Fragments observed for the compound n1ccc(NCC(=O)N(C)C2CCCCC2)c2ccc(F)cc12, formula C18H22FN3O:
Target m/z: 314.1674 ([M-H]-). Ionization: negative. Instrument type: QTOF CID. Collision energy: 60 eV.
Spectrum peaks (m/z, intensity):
big peaks [over 30%]	146.040
mid-size peaks [5 to 30%]	161.055; 172.042
Collision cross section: 174.2
